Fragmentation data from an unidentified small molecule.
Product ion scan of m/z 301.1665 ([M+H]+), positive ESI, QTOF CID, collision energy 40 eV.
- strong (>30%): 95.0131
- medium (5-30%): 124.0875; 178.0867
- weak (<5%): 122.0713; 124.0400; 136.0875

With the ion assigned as [M+H]+, the free molecule has mass 301.1665 - 1.0073 = 300.1592.
Accurate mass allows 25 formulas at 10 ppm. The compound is C16H20N4O2 (+2.0 ppm, 9 rings plus double bonds).
Which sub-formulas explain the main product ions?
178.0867 C10H12NO2+, loss of C6H9N3
124.0875 C6H10N3+, loss of C10H11NO2
124.0400 C6H6NO2+, loss of C10H15N3
95.0131 C5H3O2+, loss of C11H18N4
Fragmentation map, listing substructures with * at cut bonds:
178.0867 *C1CCN(C(=O)c2ccoc2)CC1
124.0875 *N(C)c1ccc(C)nn1
95.0131 *C(=O)c1ccoc1
Match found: C16H20N4O2 / Cc1ccc(N(C)C2CCN(C(=O)c3ccoc3)CC2)nn1
